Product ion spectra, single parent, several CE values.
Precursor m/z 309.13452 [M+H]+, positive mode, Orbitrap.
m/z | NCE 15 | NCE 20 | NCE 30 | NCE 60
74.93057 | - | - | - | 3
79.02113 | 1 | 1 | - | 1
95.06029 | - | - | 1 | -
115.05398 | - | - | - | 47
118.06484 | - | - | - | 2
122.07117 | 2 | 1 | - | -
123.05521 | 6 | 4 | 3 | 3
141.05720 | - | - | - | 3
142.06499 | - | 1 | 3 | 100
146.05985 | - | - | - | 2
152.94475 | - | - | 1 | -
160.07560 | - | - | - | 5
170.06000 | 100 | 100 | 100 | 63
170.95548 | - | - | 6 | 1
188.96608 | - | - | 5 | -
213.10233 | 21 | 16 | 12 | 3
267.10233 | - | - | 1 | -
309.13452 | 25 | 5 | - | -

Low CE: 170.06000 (C11H8NO+) most intense. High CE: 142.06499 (C10H8N+) most intense.
FRAGMENTS: 213.10233 C13H13N2O+, 170.06000 C11H8NO+, 142.06499 C10H8N+
FORMULA: C17H16N4O2
SMILES: O=C(NCCn1ncccc1=O)c1ccc(-n2cccc2)cc1
